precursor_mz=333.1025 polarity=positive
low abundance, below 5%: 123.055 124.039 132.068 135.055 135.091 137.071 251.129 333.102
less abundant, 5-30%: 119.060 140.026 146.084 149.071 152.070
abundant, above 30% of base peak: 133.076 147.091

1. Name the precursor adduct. [M+H]+
2. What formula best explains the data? C15H16N4O3S
3. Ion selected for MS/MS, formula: C15H17N4O3S+
4. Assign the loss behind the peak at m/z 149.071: C7H8N2O2S
5. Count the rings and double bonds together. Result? 10
6. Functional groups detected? amide, aniline nitrogen, sulfonamide, benzene ring, pyridine
7. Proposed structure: CN1c2ccccc2N(CCNC(=O)c2ccccn2)S1(=O)=O
8. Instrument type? Orbitrap ID-X
9. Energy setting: NCE 30%
